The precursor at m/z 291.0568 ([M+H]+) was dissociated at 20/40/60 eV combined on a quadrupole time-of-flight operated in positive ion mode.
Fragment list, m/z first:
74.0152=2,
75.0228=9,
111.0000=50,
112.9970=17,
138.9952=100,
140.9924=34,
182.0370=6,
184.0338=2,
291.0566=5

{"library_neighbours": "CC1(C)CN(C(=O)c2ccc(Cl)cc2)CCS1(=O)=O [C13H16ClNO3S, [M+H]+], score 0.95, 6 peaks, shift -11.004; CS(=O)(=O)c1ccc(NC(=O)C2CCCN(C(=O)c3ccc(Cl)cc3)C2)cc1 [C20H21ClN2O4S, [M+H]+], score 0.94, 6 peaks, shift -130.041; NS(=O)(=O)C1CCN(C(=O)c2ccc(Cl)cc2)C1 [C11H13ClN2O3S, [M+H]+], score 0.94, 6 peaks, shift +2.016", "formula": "C11H15ClN2O3S", "fragments": "182.0370 C9H9ClNO+, 138.9952 C7H4ClO+, 111.0000 C6H4Cl+, 75.0228 C6H3+", "rdbe": "5", "smiles": "CCS(=O)(=O)NCCNC(=O)c1ccc(Cl)cc1"}
